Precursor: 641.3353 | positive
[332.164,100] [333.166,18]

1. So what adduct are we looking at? [2M+Na]+
2. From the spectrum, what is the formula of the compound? C20H23NO2
3. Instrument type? Bruker timsTOF Pro 2
4. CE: 40 eV
5. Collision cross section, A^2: 243.6
